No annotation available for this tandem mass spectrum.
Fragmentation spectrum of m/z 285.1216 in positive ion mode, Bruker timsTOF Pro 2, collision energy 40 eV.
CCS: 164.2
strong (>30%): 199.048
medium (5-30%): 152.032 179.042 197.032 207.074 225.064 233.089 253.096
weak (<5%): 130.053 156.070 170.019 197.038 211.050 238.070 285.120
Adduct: [M+H]+
Formula: C14H15F3N2O
Smiles: COC1CCN(c2ccc(C#N)c(C(F)(F)F)c2)CC1
Name: 4-(4-methoxypiperidin-1-yl)-2-(trifluoromethyl)benzonitrile
